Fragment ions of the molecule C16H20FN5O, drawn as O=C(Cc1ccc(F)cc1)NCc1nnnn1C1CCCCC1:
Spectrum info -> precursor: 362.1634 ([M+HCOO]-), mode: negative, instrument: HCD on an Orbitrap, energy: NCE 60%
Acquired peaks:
LARGE (above 30% of base peak): 42.0093; 44.9977; 123.0924. MEDIUM (5-30%): 98.0468 [C2H4N5-]; 109.0455 [C7H6F-]; 234.0797 [C10H9FN5O-]. SMALL (below 5%): 41.0140; 164.0514 [C9H7FNO-].
